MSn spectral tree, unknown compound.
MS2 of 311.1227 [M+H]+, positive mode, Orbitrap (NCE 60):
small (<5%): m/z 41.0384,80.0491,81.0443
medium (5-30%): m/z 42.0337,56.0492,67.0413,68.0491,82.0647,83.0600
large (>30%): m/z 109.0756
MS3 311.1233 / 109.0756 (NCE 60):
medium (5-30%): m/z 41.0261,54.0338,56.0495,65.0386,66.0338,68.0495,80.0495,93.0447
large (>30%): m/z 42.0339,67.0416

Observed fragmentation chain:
C13H14F3N6+, minus C7H5F3N4 gives C6H9N2+
Molecular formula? C13H13F3N6. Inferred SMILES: Cn1cc(CCNc2nccn3nc(C(F)(F)F)cc23)cn1.
